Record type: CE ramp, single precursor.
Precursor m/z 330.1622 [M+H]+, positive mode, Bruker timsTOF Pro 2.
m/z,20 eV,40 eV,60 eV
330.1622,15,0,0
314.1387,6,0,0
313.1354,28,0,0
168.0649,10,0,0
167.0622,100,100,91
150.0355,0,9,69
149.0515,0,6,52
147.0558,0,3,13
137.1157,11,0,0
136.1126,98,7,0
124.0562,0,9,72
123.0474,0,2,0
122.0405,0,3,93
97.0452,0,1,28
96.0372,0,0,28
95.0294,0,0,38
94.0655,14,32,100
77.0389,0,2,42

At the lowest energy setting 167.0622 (C8H8FN2O+) is the base peak; at the highest, 94.0655 (C6H8N+) is.
Question: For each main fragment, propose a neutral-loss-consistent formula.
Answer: 313.1354 C18H18FN2O2+; 167.0622 C8H8FN2O+; 150.0355 C8H5FNO+; 149.0515 C8H6FN2+; 147.0558 C8H7N2O+; 136.1126 C9H14N+; 124.0562 C7H7FN+; 122.0405 C7H5FN+
Question: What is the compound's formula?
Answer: C18H20FN3O2
Question: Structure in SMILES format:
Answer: CC(C)N(C(=O)CNc1ccc(F)c(C(N)=O)c1)c1ccccc1
